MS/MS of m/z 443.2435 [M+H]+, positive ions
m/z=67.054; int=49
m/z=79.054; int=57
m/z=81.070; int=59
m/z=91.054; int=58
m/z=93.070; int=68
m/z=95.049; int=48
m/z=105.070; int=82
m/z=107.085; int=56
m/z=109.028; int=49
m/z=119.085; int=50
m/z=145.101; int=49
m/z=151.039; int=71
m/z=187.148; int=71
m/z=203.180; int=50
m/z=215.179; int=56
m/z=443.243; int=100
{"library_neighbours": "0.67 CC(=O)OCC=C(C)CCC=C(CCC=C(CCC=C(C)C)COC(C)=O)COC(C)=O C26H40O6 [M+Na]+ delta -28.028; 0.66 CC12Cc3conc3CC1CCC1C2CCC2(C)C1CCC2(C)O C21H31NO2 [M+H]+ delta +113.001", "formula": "C26H34O6", "fragments": "187.148 C14H19+; 151.039 C8H7O3+; 105.070 C8H9+", "class": "Steroids and steroid derivatives / Steroid lactones", "name": "Cinobufagin", "smiles": "CC(=O)OC1C(c2ccc(=O)oc2)C2(C)CCC3C(CCC4CC(O)CCC43C)C23OC13", "instrument": "Orbitrap ID-X", "collision_energy": "merged NCE 20/30/60"}
